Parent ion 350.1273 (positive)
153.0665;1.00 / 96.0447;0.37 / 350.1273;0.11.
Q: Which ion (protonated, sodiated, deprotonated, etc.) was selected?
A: [M+H]+
Q: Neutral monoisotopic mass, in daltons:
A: 349.1193
Q: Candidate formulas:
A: C14H21ClFN3O4 (-1.3 ppm), C17H20ClN3O3 (+2.0 ppm), C13H18F3N5OS (+4.6 ppm); 81 CHNOPSFCl formulas within 10 ppm
Q: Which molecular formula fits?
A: C17H20ClN3O3
Q: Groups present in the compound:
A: tertiary amine, benzene ring, morpholine, pyrimidine, aryl chloride
Q: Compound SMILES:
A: Cn1cc(CN2CCOC(c3ccc(Cl)cc3)C2)c(=O)n(C)c1=O
Q: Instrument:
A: Bruker timsTOF Pro 2
Q: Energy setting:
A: stepped 20/40/60 eV
Q: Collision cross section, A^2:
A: 185.7
